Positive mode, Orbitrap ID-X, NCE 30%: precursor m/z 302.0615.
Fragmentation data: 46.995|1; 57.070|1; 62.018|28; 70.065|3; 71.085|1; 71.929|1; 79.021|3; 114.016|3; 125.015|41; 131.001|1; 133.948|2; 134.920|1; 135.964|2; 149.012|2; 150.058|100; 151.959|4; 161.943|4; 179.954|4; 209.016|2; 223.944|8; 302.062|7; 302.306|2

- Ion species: [M+H]+
- Give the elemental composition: C13H16ClNO3S
- Deduced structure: CS(=O)(=O)C1CCN(C(=O)Cc2ccccc2Cl)C1
